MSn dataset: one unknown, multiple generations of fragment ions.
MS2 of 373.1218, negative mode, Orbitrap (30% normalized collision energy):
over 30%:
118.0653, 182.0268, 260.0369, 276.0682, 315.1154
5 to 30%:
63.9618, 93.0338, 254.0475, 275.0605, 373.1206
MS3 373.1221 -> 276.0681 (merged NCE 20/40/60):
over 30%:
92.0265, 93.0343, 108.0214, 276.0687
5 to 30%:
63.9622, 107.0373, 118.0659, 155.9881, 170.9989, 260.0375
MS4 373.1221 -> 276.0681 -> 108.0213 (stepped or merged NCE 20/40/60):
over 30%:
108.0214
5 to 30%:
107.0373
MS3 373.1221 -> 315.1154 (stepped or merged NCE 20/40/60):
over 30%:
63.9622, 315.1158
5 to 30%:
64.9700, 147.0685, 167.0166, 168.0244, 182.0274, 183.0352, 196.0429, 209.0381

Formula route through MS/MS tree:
C19H21N2O4S- -(C2H2O2)-> C17H19N2O2S-
Question: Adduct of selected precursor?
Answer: [M-H]-
Question: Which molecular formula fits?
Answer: C19H22N2O4S
Question: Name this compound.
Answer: N-cyclopropyl-2-(4-{[(1-phenylethyl)amino]sulfonyl}phenoxy)acetamide
Question: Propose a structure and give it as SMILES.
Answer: c1(S(=O)(=O)NC(C)c2ccccc2)ccc(OCC(=O)NC2CC2)cc1
